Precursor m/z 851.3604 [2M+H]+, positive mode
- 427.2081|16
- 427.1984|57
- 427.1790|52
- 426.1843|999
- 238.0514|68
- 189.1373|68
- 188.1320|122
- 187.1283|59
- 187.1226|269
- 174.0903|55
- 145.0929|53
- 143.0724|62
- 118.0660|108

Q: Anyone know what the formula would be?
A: C23H27N3O3S
Q: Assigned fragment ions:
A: 426.1843 C23H28N3O3S+, 189.1373 C12H17N2+, 188.1320 C12H16N2+, 187.1226 C12H15N2+, 174.0903 C11H12NO+, 118.0660 C8H8N+
Q: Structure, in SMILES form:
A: CC(=O)N1c2ccc(S(=O)(=O)N3CC4CCCN4Cc4ccccc43)cc2CC1C
Q: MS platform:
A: Bruker timsTOF Pro 2
Q: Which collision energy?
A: 60 eV
Q: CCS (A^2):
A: 287.8
